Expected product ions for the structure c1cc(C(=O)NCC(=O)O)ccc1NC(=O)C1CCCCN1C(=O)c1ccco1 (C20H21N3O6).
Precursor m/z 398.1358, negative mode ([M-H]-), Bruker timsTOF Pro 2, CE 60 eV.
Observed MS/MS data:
strong (>30%): 92.052 118.030 147.057 149.072 152.071
medium (5-30%): 108.045 120.047 122.061 134.060 150.055 158.061 176.070 180.065 180.070 186.093
weak (<5%): 178.088
